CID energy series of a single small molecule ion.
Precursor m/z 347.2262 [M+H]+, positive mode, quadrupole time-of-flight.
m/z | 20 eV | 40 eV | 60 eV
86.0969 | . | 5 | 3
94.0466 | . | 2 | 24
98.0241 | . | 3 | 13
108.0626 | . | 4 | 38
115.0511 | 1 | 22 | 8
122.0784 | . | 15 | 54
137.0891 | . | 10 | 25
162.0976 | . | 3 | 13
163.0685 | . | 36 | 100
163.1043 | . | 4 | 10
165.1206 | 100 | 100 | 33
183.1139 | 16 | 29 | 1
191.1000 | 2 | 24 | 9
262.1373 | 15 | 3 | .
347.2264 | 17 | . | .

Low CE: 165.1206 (C7H15F2N2+) most intense. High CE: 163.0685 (C6H9F2N2O+) most intense.
Question: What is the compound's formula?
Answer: C16H28F2N4O2
Question: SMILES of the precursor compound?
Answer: O=C(CCNC(=O)N1CCCN(CC(F)F)CC1)NC1CCCC1
